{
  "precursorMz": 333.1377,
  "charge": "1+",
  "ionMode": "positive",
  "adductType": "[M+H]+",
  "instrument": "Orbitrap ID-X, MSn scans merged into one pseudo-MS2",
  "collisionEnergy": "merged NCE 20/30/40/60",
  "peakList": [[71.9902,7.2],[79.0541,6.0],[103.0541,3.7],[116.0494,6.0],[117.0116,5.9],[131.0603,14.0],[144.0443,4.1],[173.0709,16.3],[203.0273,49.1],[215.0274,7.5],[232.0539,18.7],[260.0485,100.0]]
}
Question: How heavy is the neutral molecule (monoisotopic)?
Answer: 332.1307
Question: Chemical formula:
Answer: C16H20N4O2S
Question: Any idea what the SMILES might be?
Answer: CC(C)(C)NC(=O)CSc1nc(=O)c(-c2ccccc2)c(N)[nH]1
